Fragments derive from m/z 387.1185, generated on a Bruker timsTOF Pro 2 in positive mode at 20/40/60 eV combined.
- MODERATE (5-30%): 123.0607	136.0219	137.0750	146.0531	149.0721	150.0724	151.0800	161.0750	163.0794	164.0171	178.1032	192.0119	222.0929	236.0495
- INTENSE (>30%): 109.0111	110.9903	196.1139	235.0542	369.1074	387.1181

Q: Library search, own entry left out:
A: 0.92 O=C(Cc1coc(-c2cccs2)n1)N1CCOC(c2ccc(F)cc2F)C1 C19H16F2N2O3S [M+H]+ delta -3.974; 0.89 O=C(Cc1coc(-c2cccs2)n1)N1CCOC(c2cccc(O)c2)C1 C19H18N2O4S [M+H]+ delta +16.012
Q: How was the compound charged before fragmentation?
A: [M+H]+
Q: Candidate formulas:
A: C19H18N2O7 (-0.5 ppm), C20H19FN2O3S (+3.1 ppm), C16H19FN2O8 (-3.4 ppm), C18H19N4O4P (-8.2 ppm); 157 CHNOPSFCl formulas within 10 ppm
Q: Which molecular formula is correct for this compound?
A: C20H19FN2O3S
Q: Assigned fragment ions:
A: 369.1074 C20H18FN2O2S+; 196.1139 C11H15FNO+; 192.0119 C9H6NO2S+; 178.1032 C11H13FN+; 136.0219 C7H6NS+
Q: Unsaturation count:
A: 12
Q: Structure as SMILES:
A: Cc1cc(C2CN(C(=O)Cc3coc(-c4cccs4)n3)CCO2)ccc1F
